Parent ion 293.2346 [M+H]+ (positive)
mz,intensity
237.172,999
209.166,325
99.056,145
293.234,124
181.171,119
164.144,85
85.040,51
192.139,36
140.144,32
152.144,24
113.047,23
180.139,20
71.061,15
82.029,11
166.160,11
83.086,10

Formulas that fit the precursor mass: C15H33ClN2O (-2.8 ppm), C16H28N4O (+3.5 ppm), C15H32O5 (+8.0 ppm), C9H25FN10 (+8.7 ppm); 7 CHNOPSFCl formulas within 10 ppm
Suggest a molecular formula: C16H28N4O
Formula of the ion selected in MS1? C16H29N4O+
Identify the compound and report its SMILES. CC1(CNC(=O)c2cn(C(C)(C)C)nn2)CCCCCC1
MS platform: Bruker timsTOF Pro 2
CE: 20 eV
Collision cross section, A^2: 181.7
